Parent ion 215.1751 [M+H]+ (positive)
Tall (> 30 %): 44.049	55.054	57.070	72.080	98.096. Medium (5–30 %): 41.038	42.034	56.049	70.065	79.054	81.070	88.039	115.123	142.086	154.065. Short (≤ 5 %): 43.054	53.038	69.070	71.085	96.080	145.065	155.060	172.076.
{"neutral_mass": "214.1681", "formula": "C11H22N2O2", "diagnostic_ions": "57.070 = butyl cation", "smiles": "CC1(C)CN(C(=O)OC(C)(C)C)CCN1", "instrument": "Orbitrap ID-X", "collision_energy": "NCE 60%"}
